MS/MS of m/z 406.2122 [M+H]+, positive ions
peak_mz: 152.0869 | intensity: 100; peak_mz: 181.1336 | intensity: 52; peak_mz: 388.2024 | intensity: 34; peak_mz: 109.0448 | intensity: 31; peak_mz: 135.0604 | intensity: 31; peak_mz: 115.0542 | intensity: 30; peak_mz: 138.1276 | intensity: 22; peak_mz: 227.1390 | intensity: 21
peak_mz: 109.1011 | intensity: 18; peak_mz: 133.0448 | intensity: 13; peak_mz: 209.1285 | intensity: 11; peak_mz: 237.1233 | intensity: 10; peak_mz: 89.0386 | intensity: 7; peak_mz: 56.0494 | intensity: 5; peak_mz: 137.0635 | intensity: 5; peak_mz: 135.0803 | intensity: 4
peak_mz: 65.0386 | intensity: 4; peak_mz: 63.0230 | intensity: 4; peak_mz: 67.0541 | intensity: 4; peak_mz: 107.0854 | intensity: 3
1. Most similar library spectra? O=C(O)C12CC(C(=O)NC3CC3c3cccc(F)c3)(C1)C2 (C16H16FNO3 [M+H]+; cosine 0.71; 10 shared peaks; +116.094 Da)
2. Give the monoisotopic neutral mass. 405.2064
3. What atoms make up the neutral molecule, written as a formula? C21H28FN3O4
4. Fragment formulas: 388.2024 C21H27FN3O3+; 181.1336 C10H17N2O+; 152.0869 C9H11FN+; 138.1276 C9H16N+; 135.0604 C9H8F+; 115.0542 C9H7+; 109.1011 C8H13+; 109.0448 C7H6F+
5. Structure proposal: C1(C)CC(C)CC2(C1)NC(=O)N(CC(=O)NC(C)C(O)c1ccc(F)cc1)C2=O
6. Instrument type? Orbitrap ID-X, MSn scans merged into one pseudo-MS2
7. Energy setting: stepped or merged NCE 15/20/40/60
